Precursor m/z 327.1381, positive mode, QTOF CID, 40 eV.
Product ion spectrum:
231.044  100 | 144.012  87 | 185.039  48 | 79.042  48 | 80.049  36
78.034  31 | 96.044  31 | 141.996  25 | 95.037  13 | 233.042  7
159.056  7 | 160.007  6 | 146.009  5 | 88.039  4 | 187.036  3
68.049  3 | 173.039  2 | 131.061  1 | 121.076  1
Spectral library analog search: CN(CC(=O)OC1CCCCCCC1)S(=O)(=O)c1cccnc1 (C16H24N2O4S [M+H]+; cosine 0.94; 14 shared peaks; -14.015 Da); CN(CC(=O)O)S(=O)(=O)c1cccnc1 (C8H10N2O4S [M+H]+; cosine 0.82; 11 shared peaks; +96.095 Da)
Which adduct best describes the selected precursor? [M+H]+
Enter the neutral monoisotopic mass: 326.1300
Formula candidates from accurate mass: C15H20ClFN4O (-0.4 ppm), C15H22N2O4S (+2.4 ppm), C15H25ClF2OS (+7.8 ppm); 54 CHNOPSFCl formulas within 10 ppm
Which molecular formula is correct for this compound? C15H22N2O4S
Molecular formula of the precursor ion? C15H23N2O4S+
Which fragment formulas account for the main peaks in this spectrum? 231.044 C8H11N2O4S+; 144.012 C5H6NO2S+; 141.996 C5H4NO2S+; 96.044 C5H6NO+; 95.037 C5H5NO+; 80.049 C5H6N+; 79.042 C5H5N+; 78.034 C5H4N+
Groups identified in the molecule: ester, sulfonamide, pyridine
Assigned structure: CN(CC(=O)OC1CCCCCC1)S(=O)(=O)c1cccnc1
